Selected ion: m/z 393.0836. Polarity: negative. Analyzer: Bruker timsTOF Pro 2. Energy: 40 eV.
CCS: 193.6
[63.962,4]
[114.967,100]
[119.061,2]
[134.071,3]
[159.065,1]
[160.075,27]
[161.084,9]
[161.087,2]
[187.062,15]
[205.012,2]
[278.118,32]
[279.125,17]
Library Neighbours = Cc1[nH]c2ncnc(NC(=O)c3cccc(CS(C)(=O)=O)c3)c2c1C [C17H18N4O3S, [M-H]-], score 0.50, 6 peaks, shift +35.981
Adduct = [M-H]-
Formula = C17H16F2N4O3S
Fragments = 279.125 C16H15N4O-; 187.062 C9H7N4O-; 114.967 CHF2O2S-
Smiles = c1nc(NC(=O)c2ccc(CS(=O)(=O)C(F)F)cc2)c2c(C)c(C)[nH]c2n1
